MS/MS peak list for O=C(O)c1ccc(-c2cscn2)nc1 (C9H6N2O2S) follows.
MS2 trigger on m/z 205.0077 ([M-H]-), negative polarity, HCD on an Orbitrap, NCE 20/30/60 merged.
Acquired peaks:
56.980 5
83.991 7 C3H2NS-
134.007 5
161.018 100 C8H5N2S-
205.008 10 C9H5N2O2S-
